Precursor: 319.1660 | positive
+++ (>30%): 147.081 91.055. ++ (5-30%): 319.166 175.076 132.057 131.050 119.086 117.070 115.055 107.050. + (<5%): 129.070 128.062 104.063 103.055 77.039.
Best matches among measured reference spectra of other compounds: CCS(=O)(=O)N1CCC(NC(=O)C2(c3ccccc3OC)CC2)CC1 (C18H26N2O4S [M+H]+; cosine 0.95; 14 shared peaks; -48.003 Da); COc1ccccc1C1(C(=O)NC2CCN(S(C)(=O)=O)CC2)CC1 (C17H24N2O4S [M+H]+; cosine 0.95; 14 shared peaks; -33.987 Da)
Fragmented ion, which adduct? [M+H]+
Exact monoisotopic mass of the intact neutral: 318.1580
What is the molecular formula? C17H22N2O4
Best-matching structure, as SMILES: CNC(=O)C1CN(C(=O)C2(c3cccc(OC)c3)CC2)CCO1
MS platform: Bruker timsTOF Pro 2
Collision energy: stepped 20/40/60 eV
Collision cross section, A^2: 171.3
